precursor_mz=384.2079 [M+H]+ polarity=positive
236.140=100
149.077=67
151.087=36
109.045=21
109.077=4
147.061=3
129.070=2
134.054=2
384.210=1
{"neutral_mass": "383.2009", "formula": "C22H26FN3O2", "name": "N-(4-acetamidophenyl)-2-[ethyl(7-fluoro-1,2,3,4-tetrahydronaphthalen-1-yl)amino]acetamide", "smiles": "CCN(CC(=O)Nc1ccc(NC(C)=O)cc1)C1CCCc2ccc(F)cc21", "instrument": "Bruker timsTOF Pro 2", "collision_energy": "20/40/60 eV combined", "ccs": "191.4"}
